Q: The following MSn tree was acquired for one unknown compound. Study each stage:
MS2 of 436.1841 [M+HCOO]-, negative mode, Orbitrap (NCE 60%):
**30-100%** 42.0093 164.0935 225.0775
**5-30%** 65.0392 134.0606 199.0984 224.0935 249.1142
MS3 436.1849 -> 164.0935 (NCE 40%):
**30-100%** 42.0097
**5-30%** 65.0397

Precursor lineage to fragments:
C20H22N9O3- -(C13H12N4O3)-> C7H10N5-
Question: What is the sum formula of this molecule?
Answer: C19H21N9O
Question: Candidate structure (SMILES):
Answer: CC1=C(C(=O)Nc2cccc(-c3n[nH]c(C4CC4)n3)c2)C(C)n2nnnc2N1C
